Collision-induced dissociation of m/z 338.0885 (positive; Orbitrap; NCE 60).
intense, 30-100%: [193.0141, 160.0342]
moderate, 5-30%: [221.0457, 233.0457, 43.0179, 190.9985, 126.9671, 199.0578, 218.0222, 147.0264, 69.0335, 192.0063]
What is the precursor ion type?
[M+H]+
Deduce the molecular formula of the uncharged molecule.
C16H19NO3S2
Structure, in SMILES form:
CC(=O)OC(C)(C)C(=O)NCCc1ccc(-c2cccs2)s1
